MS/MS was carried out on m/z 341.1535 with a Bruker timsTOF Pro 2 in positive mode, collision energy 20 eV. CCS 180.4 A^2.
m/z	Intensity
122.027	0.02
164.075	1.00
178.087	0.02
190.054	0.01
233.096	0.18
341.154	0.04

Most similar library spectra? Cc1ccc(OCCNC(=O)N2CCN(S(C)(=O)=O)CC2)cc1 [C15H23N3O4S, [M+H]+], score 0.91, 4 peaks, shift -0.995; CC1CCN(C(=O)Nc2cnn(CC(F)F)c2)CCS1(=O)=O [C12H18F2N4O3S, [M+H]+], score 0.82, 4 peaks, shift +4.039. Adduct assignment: [M+H]+. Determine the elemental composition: C16H24N2O4S. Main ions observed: 233.096 C9H17N2O3S+, 164.075 C6H14NO2S+. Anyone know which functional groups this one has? sulfone, urea, benzene ring. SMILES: Cc1cccc(OCCNC(=O)N2CCC(C)S(=O)(=O)CC2)c1.
